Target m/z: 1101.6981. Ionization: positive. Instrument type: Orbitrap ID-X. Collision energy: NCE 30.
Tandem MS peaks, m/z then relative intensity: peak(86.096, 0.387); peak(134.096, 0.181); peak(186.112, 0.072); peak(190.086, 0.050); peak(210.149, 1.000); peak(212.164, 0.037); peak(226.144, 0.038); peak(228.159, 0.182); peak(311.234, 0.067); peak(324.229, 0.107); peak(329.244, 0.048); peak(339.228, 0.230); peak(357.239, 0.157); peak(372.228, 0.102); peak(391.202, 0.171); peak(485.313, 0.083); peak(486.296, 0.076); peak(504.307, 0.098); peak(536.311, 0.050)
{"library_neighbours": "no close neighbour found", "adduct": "[M+H]+", "formula": "C60H92N8O11", "diagnostic_ions": "86.096 = leucine/isoleucine immonium", "rdbe": "19", "class": "Peptidomimetics", "smiles": "CCC(C)C1NC(=O)C2CCCN2C(=O)C(Cc2ccccc2)N(C)C(=O)C(Cc2ccccc2)NC(=O)C(C(C)C)N(C)C(=O)C(C(C)CC)OC(=O)C(C(C)(C)O)N(C)C(=O)C(CC(C)C)NC(=O)C(C(C)C)N(C)C1=O", "name": "Aureobasidin A", "main_family": "Dothioraceae"}
